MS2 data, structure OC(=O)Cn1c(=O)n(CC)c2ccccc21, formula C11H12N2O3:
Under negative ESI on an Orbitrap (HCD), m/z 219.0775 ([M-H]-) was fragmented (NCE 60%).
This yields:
m/e;RA
41.9981;31
117.0454;1000
130.0531;65
133.0403;112
